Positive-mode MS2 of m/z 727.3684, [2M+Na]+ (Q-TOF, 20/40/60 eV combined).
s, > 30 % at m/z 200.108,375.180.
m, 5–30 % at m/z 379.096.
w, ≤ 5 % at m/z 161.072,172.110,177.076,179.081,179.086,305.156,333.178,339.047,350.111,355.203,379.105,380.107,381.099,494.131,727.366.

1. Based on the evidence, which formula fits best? C20H24N4O2
2. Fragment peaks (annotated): 375.180 C20H24N4NaO2+, 200.108 C13H14NO+
3. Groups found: amide; benzene ring; indole; piperidine
4. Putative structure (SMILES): n1ocnc1C1CCCCN1C(=O)c1cccc2c1ccn2CC(C)C
